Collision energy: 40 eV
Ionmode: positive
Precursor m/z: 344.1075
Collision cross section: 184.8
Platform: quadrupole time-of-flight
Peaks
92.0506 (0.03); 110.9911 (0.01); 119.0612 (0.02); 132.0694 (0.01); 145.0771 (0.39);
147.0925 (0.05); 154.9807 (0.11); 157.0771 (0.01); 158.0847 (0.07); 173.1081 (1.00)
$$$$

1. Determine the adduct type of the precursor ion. [M+H]+
2. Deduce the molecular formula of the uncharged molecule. C17H17N3O3S
3. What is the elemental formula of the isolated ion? C17H18N3O3S+
4. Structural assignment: CCn1c(C(C)NC(=O)c2ccc(C(=O)O)s2)nc2ccccc21
